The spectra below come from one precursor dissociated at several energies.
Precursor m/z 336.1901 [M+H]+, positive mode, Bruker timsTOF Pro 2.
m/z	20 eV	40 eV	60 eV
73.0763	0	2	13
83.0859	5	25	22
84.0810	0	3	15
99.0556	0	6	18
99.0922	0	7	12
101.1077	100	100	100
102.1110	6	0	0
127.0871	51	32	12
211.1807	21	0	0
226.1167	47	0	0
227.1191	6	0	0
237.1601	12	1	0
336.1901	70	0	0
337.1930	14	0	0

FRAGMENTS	237.1601 C13H21N2O2+; 226.1167 C8H15F3N3O+; 211.1807 C12H23N2O+; 127.0871 C6H11N2O+; 101.1077 C5H13N2+; 99.0922 C5H11N2+; 99.0556 C4H7N2O+; 84.0810 C5H10N+
FORMULA	C15H24F3N3O2
SMILES	O=C(CC1CCCC1)N1CCCN(C(=O)NCC(F)(F)F)CC1
